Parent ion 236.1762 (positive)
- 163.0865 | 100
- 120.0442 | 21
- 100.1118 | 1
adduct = [M+H]+
neutral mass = 235.1685
candidate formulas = C13H21N3O (+2.0 ppm), C10H22FN3O2 (-2.9 ppm)
formula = C13H21N3O
fragments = 163.0865 C9H11N2O+, 120.0442 C7H6NO+
name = Procainamide
smiles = CCN(CC)CCNC(=O)c1ccc(N)cc1
instrument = Orbitrap ID-X
collision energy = 30% (normalized)
